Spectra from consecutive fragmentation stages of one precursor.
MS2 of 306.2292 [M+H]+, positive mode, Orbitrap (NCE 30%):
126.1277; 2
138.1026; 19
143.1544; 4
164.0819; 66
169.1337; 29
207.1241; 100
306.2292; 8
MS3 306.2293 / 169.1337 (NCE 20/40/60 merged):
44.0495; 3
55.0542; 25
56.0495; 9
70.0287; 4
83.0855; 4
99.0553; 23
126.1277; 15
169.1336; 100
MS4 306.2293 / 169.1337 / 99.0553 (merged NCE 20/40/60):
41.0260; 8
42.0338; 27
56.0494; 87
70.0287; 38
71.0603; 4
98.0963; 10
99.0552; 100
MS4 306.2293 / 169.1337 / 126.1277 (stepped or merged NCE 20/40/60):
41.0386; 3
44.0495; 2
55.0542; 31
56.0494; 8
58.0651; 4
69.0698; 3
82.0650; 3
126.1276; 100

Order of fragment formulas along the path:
C16H28N5O+, minus C7H11N3 gives C9H17N2O+, minus C5H10 gives C4H7N2O+
C16H28N5O+, minus C7H11N3 gives C9H17N2O+, minus CHNO gives C8H16N+
Determine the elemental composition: C16H27N5O. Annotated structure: C1CCN(CCNC(=O)c2c(C)nn3c2NCCC3)CC1C.
